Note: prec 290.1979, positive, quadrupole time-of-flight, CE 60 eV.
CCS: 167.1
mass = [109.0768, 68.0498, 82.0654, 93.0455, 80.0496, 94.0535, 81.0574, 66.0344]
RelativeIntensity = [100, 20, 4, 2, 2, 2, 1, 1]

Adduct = [M+H]+
Formula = C15H23N5O
Precursor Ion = C15H24N5O+
Fragments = 109.0768 C6H9N2+, 82.0654 C5H8N+, 68.0498 C4H6N+
Rdbe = 7
Smiles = Cc1nn(C)cc1CNC1CCCOC1c1nccn1C
